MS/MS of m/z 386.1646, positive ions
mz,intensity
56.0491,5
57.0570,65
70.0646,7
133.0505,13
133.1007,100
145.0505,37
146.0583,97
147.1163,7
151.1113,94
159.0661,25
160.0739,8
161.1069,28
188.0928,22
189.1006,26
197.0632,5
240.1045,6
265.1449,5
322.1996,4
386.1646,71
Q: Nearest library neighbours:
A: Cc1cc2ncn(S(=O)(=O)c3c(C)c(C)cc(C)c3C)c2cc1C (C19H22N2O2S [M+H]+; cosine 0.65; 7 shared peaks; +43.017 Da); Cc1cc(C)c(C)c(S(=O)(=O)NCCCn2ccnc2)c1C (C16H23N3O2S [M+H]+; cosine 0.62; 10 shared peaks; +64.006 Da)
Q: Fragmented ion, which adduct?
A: [M+H]+
Q: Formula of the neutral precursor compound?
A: C19H23N5O2S
Q: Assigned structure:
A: Cc1cc(C)c(C)c(S(=O)(=O)N(C)C2CN(c3nccnc3C#N)C2)c1C
Q: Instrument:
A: Orbitrap ID-X
Q: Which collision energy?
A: NCE 30%
